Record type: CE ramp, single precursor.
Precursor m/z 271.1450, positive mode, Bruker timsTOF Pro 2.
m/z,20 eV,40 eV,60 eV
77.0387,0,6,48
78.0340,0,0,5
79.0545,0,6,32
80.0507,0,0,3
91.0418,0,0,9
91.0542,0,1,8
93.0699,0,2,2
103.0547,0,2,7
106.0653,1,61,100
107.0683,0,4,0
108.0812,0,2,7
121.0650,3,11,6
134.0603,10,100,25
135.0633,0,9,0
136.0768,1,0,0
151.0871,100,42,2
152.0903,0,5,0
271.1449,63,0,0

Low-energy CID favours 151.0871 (C8H11N2O+), whereas high-energy CID favours 106.0653 (C7H8N+).
ADDUCT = [M+H]+
FORMULA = C16H18N2O2
SMILES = Cc1ccc(C(=O)NC2CCCc3occc32)c(C)n1
NAME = 2,6-dimethyl-N-(4,5,6,7-tetrahydro-1-benzofuran-4-yl)pyridine-3-carboxamide
